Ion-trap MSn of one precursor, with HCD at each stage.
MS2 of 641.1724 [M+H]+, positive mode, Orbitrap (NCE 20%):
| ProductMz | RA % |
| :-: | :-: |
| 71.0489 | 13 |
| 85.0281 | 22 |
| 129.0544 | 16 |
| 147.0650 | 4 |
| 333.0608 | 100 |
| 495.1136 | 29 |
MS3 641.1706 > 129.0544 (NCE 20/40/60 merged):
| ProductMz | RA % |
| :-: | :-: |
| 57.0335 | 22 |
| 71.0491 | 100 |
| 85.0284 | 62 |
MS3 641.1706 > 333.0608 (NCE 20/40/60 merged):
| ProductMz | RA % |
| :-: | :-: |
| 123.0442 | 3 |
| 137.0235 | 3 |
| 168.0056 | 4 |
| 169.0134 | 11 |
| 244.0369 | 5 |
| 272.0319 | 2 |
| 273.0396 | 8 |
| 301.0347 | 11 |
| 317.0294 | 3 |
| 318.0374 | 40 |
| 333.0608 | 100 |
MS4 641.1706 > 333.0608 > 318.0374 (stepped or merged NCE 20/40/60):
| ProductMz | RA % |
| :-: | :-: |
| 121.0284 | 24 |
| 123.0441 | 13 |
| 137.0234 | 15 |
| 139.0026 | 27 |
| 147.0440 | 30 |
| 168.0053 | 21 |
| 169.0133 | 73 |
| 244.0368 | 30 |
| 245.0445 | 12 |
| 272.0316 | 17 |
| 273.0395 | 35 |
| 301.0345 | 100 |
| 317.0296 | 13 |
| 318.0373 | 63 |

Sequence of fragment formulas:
C28H33O17+ -(C22H24O14)-> C6H9O3+
C28H33O17+ -(C12H20O9)-> C16H13O8+ -(CH3)-> C15H10O8+
formula	C28H32O17
smiles	COc1cc(O)c2c(=O)c(OC3OC(C)C(O)C(O)C3O)c(-c3ccc(O)c(O)c3)oc2c1OC1OC(CO)C(O)C(O)C1O
